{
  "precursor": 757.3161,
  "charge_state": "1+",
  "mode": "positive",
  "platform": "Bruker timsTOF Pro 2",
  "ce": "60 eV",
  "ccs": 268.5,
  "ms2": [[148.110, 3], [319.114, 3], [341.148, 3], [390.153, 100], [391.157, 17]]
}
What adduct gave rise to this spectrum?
[2M+Na]+
Deduce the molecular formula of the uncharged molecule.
C19H21N5O3
Deduce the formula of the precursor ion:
C38H42N10NaO6+
Note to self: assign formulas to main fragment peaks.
390.153 C19H21N5NaO3+
Which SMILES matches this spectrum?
C(=O)(c1nc(-c2cnn(C)c2)oc1C)N(CCC(N)=O)c1cccc(C)c1
